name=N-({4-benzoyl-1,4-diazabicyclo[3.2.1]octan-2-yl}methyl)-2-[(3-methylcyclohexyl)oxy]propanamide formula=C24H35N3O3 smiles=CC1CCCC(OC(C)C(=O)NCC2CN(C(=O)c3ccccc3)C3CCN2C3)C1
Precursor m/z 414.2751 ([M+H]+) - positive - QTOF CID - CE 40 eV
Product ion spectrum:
mz,intensity,formula
97.101,20,C7H13+
105.034,56,C7H5O+
108.081,18,C7H10N+
191.119,19,C11H15N2O+
229.134,53,C14H17N2O+
318.181,100,C17H24N3O3+
414.275,20,C24H36N3O3+
CCS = 215.6
